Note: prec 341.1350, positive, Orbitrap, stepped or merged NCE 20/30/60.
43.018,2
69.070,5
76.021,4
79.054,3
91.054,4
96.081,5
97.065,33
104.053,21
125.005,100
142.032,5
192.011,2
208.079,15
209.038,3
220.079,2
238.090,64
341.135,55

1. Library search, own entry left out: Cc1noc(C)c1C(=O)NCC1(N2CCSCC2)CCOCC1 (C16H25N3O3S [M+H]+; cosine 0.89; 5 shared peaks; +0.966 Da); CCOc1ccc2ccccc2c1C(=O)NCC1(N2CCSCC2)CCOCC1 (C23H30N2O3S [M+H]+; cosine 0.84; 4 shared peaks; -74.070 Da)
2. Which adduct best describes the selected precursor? [M+H]+
3. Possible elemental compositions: C16H24N2O2S2 (-0.6 ppm), C8H17F5N6O3 (-1.5 ppm), C9H21F4N4O3P (-3.0 ppm), C13H25FN2O3S2 (-3.9 ppm), C9H21FN8OS2 (+4.0 ppm); 35 CHNOPSFCl formulas within 5 ppm
4. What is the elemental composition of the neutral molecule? C16H24N2O2S2
5. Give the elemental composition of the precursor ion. C16H25N2O2S2+
6. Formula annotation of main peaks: 238.090 C12H16NO2S+, 208.079 C11H14NOS+, 142.032 C6H8NOS+, 125.005 C6H5OS+, 104.053 C4H10NS+, 97.065 C6H9O+, 96.081 C6H10N+, 69.070 C5H9+
7. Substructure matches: amide; tertiary amine; thioether; thiophene
8. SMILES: Cc1csc(C(=O)NCC2(N3CCSCC3)CCOCC2)c1
